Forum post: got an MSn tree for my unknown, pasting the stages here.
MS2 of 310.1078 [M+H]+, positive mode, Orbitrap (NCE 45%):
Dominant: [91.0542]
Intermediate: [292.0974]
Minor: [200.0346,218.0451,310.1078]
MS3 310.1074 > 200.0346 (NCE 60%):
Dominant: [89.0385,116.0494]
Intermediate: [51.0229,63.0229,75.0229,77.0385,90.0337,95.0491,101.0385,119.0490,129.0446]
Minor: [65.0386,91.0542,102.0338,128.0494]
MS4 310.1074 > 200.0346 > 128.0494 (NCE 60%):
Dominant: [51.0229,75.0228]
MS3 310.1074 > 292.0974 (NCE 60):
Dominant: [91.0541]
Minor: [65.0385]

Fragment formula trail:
C18H16NO4+ -(C7H10O)-> C11H6NO3+ -(C2O3)-> C9H6N+
C18H16NO4+ -(H2O)-> C18H14NO3+
Formula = C18H15NO4
Smiles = c1cc2cc(C(=O)O)c(=O)oc2cc1N(C)Cc1ccccc1
Name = 7ACC2
